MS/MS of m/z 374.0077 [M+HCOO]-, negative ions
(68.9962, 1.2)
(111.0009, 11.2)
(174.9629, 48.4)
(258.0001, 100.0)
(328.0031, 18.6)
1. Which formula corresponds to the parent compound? C11H11ClF3NO3S
2. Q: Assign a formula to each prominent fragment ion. 328.0031 C11H10ClF3NO3S-, 258.0001 C10H9ClNO3S-, 174.9629 C6H4ClO2S-
3. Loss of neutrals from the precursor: CH2O2 (formic acid from the adduct) to 328.0031
4. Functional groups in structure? alcohol; sulfonamide; benzene ring; pyrrolidine; trifluoromethyl; aryl chloride
5. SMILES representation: O=S(=O)(c1cccc(Cl)c1)N1CCC(O)(C(F)(F)F)C1
6. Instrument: Bruker timsTOF Pro 2
7. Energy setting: stepped 20/40/60 eV
8. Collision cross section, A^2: 167.6
